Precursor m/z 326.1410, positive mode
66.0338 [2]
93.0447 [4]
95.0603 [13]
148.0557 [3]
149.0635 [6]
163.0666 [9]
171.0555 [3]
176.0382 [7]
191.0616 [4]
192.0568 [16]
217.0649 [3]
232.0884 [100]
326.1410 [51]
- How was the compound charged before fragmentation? [M+H]+
- Which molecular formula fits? C17H16FN5O
- Structural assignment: Cc1cc(C(=O)Nc2ccc(-n3nc(C)cc3C)c(F)c2)ncn1
- Which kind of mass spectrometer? Orbitrap ID-X
- CE: NCE 20/45/60 merged
